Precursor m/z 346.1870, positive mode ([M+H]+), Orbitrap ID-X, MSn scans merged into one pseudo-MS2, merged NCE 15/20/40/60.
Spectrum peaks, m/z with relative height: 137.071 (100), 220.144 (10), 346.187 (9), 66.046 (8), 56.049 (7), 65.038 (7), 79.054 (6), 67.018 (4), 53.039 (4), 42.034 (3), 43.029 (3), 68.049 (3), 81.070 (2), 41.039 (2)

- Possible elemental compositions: C17H31NO2S2 (+0.3 ppm), C15H25F2N5S (-0.4 ppm), C13H28FNO8 (-0.5 ppm), C17H23N5O3 (-1.1 ppm), C11H29Cl2N7O (-3.9 ppm); 19 CHNOPSFCl formulas within 5 ppm
- So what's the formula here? C17H23N5O3
- Precursor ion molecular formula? C17H24N5O3+
- Major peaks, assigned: 220.144 C12H18N3O+, 137.071 C7H9N2O+, 66.046 C5H6+
- Which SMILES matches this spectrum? COc1cncc(OC2CCCN(C(=O)c3c(C)nn(C)c3C)C2)n1
